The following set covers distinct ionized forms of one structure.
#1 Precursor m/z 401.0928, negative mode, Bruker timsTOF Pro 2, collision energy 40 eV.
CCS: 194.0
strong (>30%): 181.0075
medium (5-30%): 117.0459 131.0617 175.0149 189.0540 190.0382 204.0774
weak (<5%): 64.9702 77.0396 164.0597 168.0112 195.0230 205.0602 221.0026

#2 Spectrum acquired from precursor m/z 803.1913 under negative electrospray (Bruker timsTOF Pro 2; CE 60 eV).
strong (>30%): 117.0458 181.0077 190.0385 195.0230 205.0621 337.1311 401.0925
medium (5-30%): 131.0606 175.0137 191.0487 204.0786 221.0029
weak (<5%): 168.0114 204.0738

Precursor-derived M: 402.1001 from 401.0928 as [M-H]-; 402.0993 from 803.1913 as [2M-H]-.
Q: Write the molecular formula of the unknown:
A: C18H18N4O5S
Q: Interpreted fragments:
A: from the [M-H]- precursor, 204.0774 C10H10N3O2-, 190.0382 C9H6N2O3-, 181.0075 C7H5N2O2S-, 131.0617 C8H7N2-, 117.0459 C7H5N2-
Q: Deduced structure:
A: COc1ccc(NC(C)=O)cc1NC(=O)CN1C=Nc2ccccc2S1(=O)=O
